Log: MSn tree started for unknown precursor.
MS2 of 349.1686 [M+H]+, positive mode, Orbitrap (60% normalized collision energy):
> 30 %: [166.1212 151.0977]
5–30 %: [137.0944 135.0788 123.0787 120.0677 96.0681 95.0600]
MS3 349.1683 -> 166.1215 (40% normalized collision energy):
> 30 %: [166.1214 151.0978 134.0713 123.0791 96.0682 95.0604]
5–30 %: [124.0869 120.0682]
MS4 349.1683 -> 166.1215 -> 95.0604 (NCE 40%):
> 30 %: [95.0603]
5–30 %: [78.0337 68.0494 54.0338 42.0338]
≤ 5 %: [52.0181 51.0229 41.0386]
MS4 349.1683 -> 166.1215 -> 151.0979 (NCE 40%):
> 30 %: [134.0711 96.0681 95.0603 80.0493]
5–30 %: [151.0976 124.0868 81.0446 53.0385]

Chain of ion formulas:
C17H25N4O2S+ -(C9H11O2S)-> C8H14N4+ -(CH3)-> C7H11N4+
FORMULA	C17H24N4O2S
SMILES	Cc1cc(C)c(S(=O)(=O)Nc2c(C)nc(N(C)C)nc2C)cc1C
